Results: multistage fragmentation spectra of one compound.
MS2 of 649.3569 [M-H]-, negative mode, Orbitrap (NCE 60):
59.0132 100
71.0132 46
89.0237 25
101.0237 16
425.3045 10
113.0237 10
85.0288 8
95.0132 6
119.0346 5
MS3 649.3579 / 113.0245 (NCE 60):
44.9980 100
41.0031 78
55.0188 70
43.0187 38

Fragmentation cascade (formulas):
C35H53O11-, minus C30H48O8 gives C5H5O3-
1. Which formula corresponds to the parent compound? C35H54O11
2. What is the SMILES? CC1(C)CCC2(C(=O)O)CCC3=C(CCC4C3(C)CCC3C4(C)CC(O)C(OC4OC(CO)C(O)C(O)C4O)C3(C)C(=O)O)C2C1
3. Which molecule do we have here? Fallaxsaponin A
